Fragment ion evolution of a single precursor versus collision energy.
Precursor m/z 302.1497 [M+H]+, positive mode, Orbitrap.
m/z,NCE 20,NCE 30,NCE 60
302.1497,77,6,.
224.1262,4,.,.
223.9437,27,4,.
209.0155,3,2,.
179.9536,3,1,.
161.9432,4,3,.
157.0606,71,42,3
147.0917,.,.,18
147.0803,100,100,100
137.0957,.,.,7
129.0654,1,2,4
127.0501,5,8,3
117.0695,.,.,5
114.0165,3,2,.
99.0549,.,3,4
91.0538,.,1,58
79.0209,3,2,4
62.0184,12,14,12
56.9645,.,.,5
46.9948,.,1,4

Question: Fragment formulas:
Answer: 147.0917 C9H11N2+; 147.0803 C10H11O+; 91.0538 C7H7+
Question: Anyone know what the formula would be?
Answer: C16H19N3O3
Question: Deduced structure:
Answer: CCCc1ccc(C(=O)N2CC(N3C(=O)CNC3=O)C2)cc1
